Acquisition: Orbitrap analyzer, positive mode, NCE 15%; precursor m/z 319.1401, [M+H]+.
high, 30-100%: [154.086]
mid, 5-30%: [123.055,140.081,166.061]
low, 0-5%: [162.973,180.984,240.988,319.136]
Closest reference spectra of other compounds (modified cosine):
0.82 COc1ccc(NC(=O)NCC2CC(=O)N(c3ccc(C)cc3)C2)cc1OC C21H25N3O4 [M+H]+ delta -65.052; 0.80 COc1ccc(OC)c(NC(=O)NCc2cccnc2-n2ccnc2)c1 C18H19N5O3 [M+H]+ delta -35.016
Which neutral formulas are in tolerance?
C15H18N4O4 (+0.1 ppm), C15H26O3S2 (+1.5 ppm), C9H19N8O3P (+3.3 ppm); 24 CHNOPSFCl formulas within 5 ppm
Give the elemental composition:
C15H18N4O4
Structure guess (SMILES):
COc1ccc(NC(=O)NCCn2ncccc2=O)c(OC)c1
